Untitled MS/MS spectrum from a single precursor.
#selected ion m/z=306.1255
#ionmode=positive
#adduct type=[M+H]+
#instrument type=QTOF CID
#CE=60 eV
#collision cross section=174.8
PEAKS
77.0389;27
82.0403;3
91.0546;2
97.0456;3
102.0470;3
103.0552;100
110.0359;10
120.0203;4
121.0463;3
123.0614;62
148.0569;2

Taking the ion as [M+H]+, the neutral mass is 306.1255 - 1.0073 = 305.1182 Da.
Mass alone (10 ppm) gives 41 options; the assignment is C15H16FN3O3, error +2.1 ppm, RDBE 9.
Working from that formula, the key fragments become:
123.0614 C8H8F+, loss of C7H9N3O3
97.0456 C6H6F+, loss of C9H11N3O3
77.0389 C6H5+, loss of C9H12FN3O3; phenyl
Q: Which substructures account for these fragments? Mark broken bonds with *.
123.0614 *C(C)c1cccc(F)c1
97.0456 *c1cccc(F)c1
77.0389 *c1cccc(*)c1
Answer: C15H16FN3O3, CCOC(=O)c1cc(NC(=O)C(C)c2cccc(F)c2)[nH]n1
